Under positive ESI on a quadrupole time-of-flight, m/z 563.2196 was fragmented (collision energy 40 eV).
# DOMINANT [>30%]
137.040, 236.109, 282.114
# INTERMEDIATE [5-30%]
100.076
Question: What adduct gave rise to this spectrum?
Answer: [2M+H]+
Question: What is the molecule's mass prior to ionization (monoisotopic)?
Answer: 281.1063
Question: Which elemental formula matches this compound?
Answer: C14H16FNO4
Question: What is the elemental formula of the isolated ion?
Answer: C28H33F2N2O8+
Question: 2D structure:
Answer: O1CCN(C(=O)c2cc(C)ccc2F)CC1(C)C(=O)O
